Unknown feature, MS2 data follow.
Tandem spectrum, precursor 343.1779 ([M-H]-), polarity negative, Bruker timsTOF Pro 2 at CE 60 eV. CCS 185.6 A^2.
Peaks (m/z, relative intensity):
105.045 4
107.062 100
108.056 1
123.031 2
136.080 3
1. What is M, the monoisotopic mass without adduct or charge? 344.1848
2. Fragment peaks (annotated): 107.062 C6H7N2-, 105.045 C6H5N2-
3. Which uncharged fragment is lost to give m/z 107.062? C12H16N2O3
4. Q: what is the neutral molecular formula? C18H24N4O3
5. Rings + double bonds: 9
6. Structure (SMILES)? Cc1ccnc(NC(=O)CN(C)C(=O)C2CC(=O)N(CC3CC3)C2)c1
